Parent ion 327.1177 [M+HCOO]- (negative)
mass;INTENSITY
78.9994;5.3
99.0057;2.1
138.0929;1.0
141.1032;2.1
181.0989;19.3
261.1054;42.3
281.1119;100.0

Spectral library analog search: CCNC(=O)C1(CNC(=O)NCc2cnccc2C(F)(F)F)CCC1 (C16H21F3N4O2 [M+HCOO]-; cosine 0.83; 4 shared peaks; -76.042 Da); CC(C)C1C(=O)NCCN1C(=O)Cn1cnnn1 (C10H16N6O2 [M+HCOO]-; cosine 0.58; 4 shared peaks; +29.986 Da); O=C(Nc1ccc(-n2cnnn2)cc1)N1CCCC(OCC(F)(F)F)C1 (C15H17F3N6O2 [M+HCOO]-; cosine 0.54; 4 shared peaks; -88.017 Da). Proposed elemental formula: C11H17F3N2O3. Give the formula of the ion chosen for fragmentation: C12H18F3N2O5-. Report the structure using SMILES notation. NC(=O)CN(C(=O)COCC(F)(F)F)C1CCCC1. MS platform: Bruker timsTOF Pro 2. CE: 20 eV. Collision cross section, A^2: 170.7.
